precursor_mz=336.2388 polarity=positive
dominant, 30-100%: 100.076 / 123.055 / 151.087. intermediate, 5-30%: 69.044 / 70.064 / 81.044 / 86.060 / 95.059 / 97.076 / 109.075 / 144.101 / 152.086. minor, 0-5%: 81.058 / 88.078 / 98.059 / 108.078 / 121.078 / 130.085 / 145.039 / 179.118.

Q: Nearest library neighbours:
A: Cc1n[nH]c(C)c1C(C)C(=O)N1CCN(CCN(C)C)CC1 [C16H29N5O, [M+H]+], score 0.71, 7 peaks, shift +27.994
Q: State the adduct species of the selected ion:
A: [M+H]+
Q: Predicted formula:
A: C17H29N5O2
Q: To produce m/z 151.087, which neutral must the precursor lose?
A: C9H19N3O
Q: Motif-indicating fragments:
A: 100.076 = methylene-morpholinium
Q: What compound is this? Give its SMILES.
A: OC(CN1CCOCC1)CN1CCc2nnn(C3CC(C)C3)c2C1
Q: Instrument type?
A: Bruker timsTOF Pro 2
Q: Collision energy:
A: 60 eV
Q: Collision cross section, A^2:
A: 180.8
